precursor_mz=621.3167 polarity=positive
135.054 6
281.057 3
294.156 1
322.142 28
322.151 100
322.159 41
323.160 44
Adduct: [2M+Na]+
Formula: C17H21N3O2
Rdbe: 9
Smiles: Cc1cc2cc(CN3CC(N4CCNC4=O)C3)oc2cc1C
Instrument: Bruker timsTOF Pro 2
Collision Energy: 60 eV
Ccs: 237.3
